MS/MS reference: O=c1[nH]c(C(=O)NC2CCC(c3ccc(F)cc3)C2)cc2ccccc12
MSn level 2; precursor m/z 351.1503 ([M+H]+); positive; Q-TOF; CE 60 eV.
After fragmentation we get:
83.030 2
89.039 68 C7H5+
109.045 34 C7H6F+
117.034 15
144.045 100
Collision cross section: 177.2
